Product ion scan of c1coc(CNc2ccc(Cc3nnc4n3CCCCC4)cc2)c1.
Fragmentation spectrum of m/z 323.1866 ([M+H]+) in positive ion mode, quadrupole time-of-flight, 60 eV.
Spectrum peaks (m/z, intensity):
242.1519,0.07|241.1439,0.09|214.1340,0.05|199.0979,0.03|188.1055,0.03|186.0941,0.04|185.0823,0.04|150.1033,0.07|146.0717,0.04|138.1019,0.04|106.0652,0.09|97.0636,0.04|96.0806,0.05|96.0558,0.08|93.0574,0.06|81.0333,1.00
